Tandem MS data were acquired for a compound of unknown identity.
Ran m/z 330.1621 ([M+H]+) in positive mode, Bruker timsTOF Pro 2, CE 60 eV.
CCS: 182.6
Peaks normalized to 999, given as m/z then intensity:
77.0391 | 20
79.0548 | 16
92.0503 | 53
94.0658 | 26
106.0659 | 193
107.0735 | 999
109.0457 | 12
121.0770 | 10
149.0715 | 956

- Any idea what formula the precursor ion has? C18H21FN3O2+
- Formula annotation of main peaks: 149.0715 C8H9N2O+
- Annotation, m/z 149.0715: C8H9N2O+
- Write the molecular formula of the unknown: C18H20FN3O2
- Total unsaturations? 10
- Structure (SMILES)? Cc1ccc(CNC(=O)N2CCOC(c3ccccc3F)C2)cn1
